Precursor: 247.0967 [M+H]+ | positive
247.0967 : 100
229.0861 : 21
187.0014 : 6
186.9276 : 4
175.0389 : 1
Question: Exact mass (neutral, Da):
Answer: 246.0892
Question: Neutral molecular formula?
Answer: C14H14O4
Question: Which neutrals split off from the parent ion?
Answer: H2O (water) to 229.0861
Question: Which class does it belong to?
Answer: Pyranocoumarins
Question: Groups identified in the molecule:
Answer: alcohol; benzene ring
Question: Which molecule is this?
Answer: Decursinol, (-)-
Question: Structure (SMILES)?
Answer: CC1(C)Oc2cc3oc(=O)ccc3cc2CC1O
Question: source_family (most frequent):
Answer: Apiaceae
Question: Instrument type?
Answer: Orbitrap ID-X
Question: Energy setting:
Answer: 20% (normalized)
